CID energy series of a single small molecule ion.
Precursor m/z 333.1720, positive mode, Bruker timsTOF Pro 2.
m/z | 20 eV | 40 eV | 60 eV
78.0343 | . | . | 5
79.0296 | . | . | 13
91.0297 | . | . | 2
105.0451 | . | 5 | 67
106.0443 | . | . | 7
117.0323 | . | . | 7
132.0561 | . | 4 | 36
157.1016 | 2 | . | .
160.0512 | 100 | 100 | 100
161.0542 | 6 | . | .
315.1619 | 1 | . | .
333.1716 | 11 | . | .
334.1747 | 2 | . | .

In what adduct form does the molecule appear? [M+H]+
Major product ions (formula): 160.0512 C8H6N3O+; 132.0561 C7H6N3+
Give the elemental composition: C20H20N4O
Propose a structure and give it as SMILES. Cc1nn2cccnc2c1C(=O)NCC1CC12CCc1ccccc12
Library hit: N-({2',3'-dihydrospiro[cyclopropane-1,1'-inden]-3-yl}methyl)-2-methylpyrazolo[1,5-a]pyrimidine-3-carboxamide
